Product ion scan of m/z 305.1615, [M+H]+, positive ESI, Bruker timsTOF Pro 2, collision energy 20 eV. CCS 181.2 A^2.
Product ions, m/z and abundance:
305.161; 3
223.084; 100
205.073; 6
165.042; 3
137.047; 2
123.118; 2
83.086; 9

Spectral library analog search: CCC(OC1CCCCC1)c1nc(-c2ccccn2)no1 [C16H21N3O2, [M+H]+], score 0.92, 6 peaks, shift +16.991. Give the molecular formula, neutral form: C15H20N4O3. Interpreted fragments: 223.084 C9H11N4O3+, 205.073 C9H9N4O2+, 165.042 C6H5N4O2+, 83.086 C6H11+. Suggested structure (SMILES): CCC(OC1CCCCC1)c1nc(-c2cc(O)ncn2)no1. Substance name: 6-{5-[1-(cyclohexyloxy)propyl]-1,2,4-oxadiazol-3-yl}pyrimidin-4-ol.
